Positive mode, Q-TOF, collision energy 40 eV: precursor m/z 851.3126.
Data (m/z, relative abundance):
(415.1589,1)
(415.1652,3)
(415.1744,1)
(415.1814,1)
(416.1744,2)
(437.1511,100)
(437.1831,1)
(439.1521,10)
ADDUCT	[2M+Na]+
FORMULA	C22H26N2O4S
